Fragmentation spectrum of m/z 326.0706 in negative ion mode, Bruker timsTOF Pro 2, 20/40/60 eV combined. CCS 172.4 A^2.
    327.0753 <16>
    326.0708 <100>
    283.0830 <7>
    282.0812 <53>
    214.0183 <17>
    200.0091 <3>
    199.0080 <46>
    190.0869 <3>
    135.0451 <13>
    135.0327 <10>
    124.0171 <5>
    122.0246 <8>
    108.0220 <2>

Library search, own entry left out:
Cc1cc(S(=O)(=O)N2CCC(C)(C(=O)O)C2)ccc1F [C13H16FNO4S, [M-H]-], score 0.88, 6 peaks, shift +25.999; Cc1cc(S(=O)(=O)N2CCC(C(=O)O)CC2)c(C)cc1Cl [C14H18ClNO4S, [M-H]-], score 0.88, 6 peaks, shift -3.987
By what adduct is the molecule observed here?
[M-H]-
Empirical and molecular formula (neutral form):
C14H17NO6S
Structure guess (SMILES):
O=C(O)C1CCN(S(=O)(=O)c2ccc3c(c2)OCCO3)CC1
Best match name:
1-(2,3-dihydro-1,4-benzodioxine-6-sulfonyl)piperidine-4-carboxylic acid
